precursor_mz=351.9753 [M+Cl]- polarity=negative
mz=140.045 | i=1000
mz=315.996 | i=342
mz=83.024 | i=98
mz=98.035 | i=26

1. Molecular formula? C11H12ClN3O2S2
2. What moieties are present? amide; thioether; thiophene; aryl chloride
3. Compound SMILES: CC1(c2ccc(Cl)s2)SC(NC(C)=O)=NN1C(C)=O
4. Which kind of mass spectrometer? Orbitrap ID-X
5. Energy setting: NCE 20
